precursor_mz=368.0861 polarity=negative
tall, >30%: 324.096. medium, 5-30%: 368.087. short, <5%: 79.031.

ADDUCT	[M-H]-
NEUTRAL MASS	369.0936
FORMULA	C16H14F3N3O4
SMILES	CC(C)(NC(=O)c1cnc(C(=O)O)cn1)c1ccc(OC(F)(F)F)cc1
INSTRUMENT	Bruker timsTOF Pro 2
COLLISION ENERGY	stepped 20/40/60 eV
CCS	196.0
